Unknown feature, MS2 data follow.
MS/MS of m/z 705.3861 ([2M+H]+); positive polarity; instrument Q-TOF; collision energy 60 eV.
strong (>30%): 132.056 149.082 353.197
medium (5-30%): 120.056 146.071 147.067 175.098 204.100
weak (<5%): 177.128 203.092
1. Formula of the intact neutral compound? C20H24N4O2
2. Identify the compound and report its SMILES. CC(Oc1cccc(C(C)(C)C)c1)C(=O)NCc1nnc2ccccn12
